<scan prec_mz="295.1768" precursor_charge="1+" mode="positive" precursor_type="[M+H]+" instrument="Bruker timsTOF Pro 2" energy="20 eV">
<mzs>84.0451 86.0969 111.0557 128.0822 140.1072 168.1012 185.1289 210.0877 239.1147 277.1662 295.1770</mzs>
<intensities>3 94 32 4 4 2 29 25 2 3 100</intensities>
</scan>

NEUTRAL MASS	294.1692
FORMULA	C14H22N4O3
RDBE	6
SMILES	Cc1noc(CCNC(=O)C2CC(=O)N(CC(C)C)C2)n1
